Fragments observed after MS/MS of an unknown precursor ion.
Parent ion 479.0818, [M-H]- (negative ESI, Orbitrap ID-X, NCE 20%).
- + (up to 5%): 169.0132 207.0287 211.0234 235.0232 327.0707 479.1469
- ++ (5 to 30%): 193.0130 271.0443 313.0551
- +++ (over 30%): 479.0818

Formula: C21H20O13
Smiles: COc1c(O)cc2c(c1O)C1OC(COC(=O)c3cc(O)c(O)c(O)c3)C(O)C(O)C1OC2=O
Name: 11-o-Galloylbergenin
Reported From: Peltophorum africanum, Mallotus japonicus, Lotus japonicus, Lotus corniculatus and others
